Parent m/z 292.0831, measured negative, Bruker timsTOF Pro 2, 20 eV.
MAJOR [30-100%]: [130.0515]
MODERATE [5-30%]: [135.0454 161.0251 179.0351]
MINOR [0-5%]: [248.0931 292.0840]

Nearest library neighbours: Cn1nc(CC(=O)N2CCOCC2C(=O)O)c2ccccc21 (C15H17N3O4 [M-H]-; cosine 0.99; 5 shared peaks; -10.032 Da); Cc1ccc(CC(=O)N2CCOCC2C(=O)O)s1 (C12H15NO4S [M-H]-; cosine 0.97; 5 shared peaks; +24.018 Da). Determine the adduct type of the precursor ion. [M-H]-. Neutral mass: 293.0899. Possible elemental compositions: C14H15NO6 (+1.5 ppm), C12H17F2NO3S (+2.2 ppm), C9H16ClN5O4 (+4.4 ppm), C9H16ClF4N3O (-4.9 ppm), C6H18F2N5O2PS (+5.8 ppm); 32 CHNOPSFCl formulas within 10 ppm. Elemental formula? C14H15NO6. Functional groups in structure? carboxylic acid, amide, benzene ring, morpholine. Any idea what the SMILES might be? O=C(O)C1COCCN1C(=O)Cc1ccc2c(c1)OCO2.
